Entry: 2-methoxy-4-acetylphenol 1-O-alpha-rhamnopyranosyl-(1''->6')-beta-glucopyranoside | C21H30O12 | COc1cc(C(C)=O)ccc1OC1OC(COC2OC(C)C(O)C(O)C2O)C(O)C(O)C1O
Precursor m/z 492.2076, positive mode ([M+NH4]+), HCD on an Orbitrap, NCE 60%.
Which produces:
{"peak_list": [[43.0177, 331, "C2H3O+"], [57.0333, 180, "C3H5O+"], [71.0489, 999, "C4H7O+"], [75.0440, 41, "C3H7O2+"], [83.0489, 114, "C5H7O+"], [85.0281, 979, "C4H5O2+"], [125.0594, 149, "C7H9O2+"], [167.0704, 684, "C9H11O3+"]]}
